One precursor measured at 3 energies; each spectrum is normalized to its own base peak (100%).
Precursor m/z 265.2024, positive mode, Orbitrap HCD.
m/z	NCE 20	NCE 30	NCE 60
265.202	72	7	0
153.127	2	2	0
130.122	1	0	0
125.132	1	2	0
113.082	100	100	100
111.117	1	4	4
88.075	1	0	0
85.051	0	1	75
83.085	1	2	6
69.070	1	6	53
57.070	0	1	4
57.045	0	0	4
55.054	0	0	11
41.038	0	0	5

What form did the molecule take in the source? [M+H]+. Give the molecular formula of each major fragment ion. 113.082 C4H9N4+, 85.051 C2H5N4+, 69.070 C5H9+, 55.054 C4H7+. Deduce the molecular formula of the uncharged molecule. C14H24N4O. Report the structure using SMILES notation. CC1(C)CCCCC1CC(=O)Nc1nncn1CC.
